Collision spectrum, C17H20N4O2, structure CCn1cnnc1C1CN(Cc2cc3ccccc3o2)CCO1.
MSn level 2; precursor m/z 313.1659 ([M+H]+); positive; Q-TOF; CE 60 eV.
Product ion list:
# dominant (above 30% of base peak)
131.0498
# intermediate (5-30%)
77.0388 / 103.0547
# minor (below 5%)
105.0343 / 102.0472
CCS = 171.2
